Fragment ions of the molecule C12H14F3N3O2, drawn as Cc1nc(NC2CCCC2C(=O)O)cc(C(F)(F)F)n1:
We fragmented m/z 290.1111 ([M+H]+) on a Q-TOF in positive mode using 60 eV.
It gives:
m/z (Th): 184.0327, 93.0091, 134.0357, 204.0388, 143.0060, 90.0157, 137.0333, 117.0266, 158.0534, 178.0595, 67.0298, 95.0496, 67.0549, 161.0325, 162.0400, 181.0589
I: 100, 78, 36, 29, 28, 25, 23, 22, 15, 13, 12, 11, 11, 8, 7, 7
ion: -, -, -, C7H5F3N3O+, -, -, -, -, -, C6H7F3N3+, -, C6H7O+, C5H7+, C6H4F3N2+, C6H5F3N2+, -
